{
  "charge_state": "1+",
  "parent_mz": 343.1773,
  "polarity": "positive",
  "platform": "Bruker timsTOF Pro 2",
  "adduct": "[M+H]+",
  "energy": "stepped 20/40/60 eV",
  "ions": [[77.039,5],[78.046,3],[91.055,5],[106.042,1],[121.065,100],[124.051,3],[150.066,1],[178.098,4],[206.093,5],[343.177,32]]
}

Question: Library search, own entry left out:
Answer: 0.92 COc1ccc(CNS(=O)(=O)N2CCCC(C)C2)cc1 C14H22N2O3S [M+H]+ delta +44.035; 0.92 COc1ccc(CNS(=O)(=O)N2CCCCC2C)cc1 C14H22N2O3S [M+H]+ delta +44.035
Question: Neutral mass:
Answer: 342.1692
Question: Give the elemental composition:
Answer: C18H22N4O3
Question: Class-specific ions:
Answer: 121.065 = methoxybenzyl; 91.055 = benzyl/tropylium; 77.039 = phenyl
Question: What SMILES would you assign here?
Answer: COc1ccc(CNC(=O)C2CCN(c3cc(O)ncn3)CC2)cc1
